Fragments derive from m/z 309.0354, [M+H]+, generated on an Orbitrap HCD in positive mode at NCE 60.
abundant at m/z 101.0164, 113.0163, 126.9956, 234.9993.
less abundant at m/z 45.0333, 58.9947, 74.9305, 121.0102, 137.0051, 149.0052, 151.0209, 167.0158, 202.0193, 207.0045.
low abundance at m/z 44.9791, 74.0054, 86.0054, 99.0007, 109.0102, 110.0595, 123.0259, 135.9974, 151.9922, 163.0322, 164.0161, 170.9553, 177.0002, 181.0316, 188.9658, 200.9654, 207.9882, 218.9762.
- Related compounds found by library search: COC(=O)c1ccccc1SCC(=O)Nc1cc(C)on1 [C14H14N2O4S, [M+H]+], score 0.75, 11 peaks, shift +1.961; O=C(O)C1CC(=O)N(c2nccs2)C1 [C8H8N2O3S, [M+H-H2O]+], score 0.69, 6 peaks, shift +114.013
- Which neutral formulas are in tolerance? C13H12N2O3S2 (-2.6 ppm), C11H6F2N6OS (-3.5 ppm), C7H8F4N2O7 (+4.4 ppm), C7H17ClN2O5S2 (+4.5 ppm); 41 CHNOPSFCl formulas within 5 ppm
- Give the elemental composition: C13H12N2O3S2
- Determine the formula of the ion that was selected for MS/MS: C13H13N2O3S2+
- Groups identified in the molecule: ester, amide, methoxy, thioether, benzene ring, thiazole
- Give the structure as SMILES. COC(=O)c1ccccc1SCC(=O)Nc1nccs1
- Compound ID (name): methyl 2-{[2-oxo-2-(1,3-thiazol-2-ylamino)ethyl]sulfanyl}benzoate
